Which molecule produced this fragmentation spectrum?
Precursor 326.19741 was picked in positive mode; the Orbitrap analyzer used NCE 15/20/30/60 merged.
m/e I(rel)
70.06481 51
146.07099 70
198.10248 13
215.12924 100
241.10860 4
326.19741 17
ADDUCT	[M+H]+
PRECURSOR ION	C18H24N5O+
FRAGMENTS	241.10860 C13H13N4O+, 215.12924 C12H15N4+, 198.10248 C12H12N3+, 146.07099 C8H8N3+, 70.06481 C4H8N+
DIAGNOSTIC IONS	70.06481 = pyrrolinium (proline/pyrrolidine immonium)
FORMULA	C18H23N5O
RDBE	10
SMILES	O=C(NC1CCCC1)N1CCCC1c1nc(-c2ccccc2)n[nH]1
